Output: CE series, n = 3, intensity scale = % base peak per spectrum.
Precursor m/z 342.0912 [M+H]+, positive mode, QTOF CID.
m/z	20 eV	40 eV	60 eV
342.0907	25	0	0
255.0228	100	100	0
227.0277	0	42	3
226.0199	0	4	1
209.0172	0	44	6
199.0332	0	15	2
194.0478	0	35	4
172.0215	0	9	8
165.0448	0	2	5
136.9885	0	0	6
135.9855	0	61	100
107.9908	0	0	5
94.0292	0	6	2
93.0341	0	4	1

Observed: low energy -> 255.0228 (C13H7N2O2S+) base peak; high energy -> 135.9855 (C6H2NOS+) base peak.
FRAGMENTS	255.0228 C13H7N2O2S+; 227.0277 C12H7N2OS+; 209.0172 C12H5N2S+; 199.0332 C11H7N2S+; 135.9855 C6H2NOS+
FORMULA	C17H15N3O3S
SMILES	N#Cc1ccc(C(=O)Nc2cccc(C(=O)N3CCOCC3)c2)s1
